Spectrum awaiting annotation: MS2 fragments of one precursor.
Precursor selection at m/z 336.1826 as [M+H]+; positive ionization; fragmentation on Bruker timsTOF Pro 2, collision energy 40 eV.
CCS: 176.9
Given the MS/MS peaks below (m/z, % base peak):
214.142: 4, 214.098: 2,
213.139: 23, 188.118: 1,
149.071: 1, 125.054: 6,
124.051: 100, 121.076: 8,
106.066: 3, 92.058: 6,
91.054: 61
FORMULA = C19H21N5O
GROUPS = amide; benzene ring; pyridine; pyrazole
SMILES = Cc1cccc(CN(Cc2ccccc2)C(=O)c2cnn(C)c2N)n1
